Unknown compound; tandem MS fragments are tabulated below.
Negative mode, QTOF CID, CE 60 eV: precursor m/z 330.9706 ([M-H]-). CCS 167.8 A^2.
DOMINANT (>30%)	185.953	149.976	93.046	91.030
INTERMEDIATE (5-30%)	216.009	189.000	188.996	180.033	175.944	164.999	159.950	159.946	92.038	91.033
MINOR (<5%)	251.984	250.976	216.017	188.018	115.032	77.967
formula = C12H10Cl2N2O3S
smiles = COc1c(S(=O)(=O)Nc2cccnc2)ccc(Cl)c1Cl
